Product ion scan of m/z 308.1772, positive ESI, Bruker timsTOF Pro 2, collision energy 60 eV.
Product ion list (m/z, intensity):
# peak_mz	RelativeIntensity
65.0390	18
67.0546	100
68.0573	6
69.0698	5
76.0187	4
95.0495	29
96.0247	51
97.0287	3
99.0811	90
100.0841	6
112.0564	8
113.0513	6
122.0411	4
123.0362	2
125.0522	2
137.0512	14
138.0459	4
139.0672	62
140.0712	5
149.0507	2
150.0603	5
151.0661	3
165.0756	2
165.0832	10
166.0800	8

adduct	[M+H]+
formula	C16H22FN3O2
smiles	COC1(C(=O)N2CCN(c3ccc(F)cn3)CC2)CCCC1
name	1-(5-fluoropyridin-2-yl)-4-(1-methoxycyclopentanecarbonyl)piperazine
